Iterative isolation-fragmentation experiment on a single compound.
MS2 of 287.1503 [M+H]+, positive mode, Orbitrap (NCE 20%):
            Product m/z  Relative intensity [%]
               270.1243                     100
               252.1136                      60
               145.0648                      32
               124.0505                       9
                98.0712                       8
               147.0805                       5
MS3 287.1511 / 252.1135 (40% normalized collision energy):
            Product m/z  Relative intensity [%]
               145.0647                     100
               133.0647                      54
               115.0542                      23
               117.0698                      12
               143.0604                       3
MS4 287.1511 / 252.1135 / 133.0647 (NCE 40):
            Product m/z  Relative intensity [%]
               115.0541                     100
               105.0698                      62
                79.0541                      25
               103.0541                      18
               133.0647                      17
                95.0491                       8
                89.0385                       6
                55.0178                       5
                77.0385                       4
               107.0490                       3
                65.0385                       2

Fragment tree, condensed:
C15H19N4O2+, minus H5NO gives C15H14N3O+, minus C6H5N3 gives C9H9O+
Formula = C15H18N4O2
Smiles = COc1cccc2c1CCC2(N)C(=O)Nc1ccn(C)n1
